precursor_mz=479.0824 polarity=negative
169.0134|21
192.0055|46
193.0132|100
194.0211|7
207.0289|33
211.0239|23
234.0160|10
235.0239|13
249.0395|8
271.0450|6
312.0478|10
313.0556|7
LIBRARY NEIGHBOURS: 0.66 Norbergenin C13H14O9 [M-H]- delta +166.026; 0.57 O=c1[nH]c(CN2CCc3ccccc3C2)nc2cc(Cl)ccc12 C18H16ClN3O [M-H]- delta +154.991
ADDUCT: [M-H]-
FORMULA: C21H20O13
PRECURSOR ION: C21H19O13-
DIAGNOSTIC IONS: 169.0134 = gallate
CLASS: Benzenoids / Benzene and substituted derivatives
NAME: 11-o-Galloylbergenin
SMILES: c1(O)c(OC)c(O)cc2c1C1OC(COC(=O)c3cc(O)c(O)c(O)c3)C(O)C(O)C1OC2=O
INSTRUMENT: Orbitrap ID-X
COLLISION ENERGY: 45% (normalized)
